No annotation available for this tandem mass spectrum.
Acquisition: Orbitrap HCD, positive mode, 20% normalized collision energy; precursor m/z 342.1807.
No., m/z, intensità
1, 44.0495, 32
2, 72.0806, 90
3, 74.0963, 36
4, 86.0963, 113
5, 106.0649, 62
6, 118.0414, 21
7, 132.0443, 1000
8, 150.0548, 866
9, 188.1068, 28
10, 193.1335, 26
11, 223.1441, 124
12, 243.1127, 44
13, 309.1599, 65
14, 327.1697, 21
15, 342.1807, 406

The [M+H]+ assignment implies a neutral mass of 342.1807 - 1.0073 = 341.1734 Da.
My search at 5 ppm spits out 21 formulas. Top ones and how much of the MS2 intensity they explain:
C13H24N7O2P +1.5 ppm, 97%
C19H23N3O3 -1.5 ppm, 100%
C12H20FN9O2 +3.0 ppm, 97%
Fragment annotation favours C19H23N3O3, with a -1.5 ppm error and RDBE of 10.
Fragment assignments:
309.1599 C19H21N2O2+, loss of H3NO
223.1441 C12H19N2O2+, loss of C7H5NO
150.0548 C8H8NO2+, loss of C11H16N2O
132.0443 C8H6NO+, loss of C11H18N2O2
106.0649 C7H8N+, loss of C12H16N2O3
86.0963 C5H12N+, loss of C14H12N2O3
72.0806 C4H10N+, loss of C15H14N2O3
Cleaved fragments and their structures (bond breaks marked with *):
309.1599 *C(=O)c1ccc(CN(CCCC)C(=O)Nc2ccccc2)cc1
223.1441 *N(CCCC)Cc1ccc(C(=O)NO)cc1
150.0548 *Cc1ccc(C(=O)NO)cc1
132.0443 *Cc1ccc(C(=O)N*)cc1
What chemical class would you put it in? Benzenoids > Benzene and substituted derivatives > N-phenylureas
Final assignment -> Nexturastat A, C19H23N3O3, CCCCN(Cc1ccc(C(=O)NO)cc1)C(=O)Nc1ccccc1
